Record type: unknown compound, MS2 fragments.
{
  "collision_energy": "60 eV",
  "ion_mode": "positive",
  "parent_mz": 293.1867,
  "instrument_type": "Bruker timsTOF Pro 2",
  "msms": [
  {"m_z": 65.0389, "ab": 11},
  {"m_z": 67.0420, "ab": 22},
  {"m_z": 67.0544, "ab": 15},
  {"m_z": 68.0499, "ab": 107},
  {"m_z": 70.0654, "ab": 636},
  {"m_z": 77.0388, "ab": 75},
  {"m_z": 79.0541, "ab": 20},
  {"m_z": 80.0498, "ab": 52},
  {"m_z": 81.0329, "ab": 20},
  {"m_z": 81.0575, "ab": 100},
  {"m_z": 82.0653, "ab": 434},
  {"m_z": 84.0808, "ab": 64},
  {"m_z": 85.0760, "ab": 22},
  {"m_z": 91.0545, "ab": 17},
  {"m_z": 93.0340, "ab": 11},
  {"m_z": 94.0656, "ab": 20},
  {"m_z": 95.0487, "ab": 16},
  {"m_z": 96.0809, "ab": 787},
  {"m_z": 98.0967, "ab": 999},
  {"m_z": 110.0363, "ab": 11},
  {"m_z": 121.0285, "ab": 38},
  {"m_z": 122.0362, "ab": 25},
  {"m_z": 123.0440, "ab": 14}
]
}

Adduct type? [M+H]+. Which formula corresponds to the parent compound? C16H24N2O3. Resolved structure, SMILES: CCOc1ccccc1OCC(=O)NC1CCCN(C)C1. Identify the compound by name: 2-(2-ethoxyphenoxy)-N-(1-methylpiperidin-3-yl)acetamide.
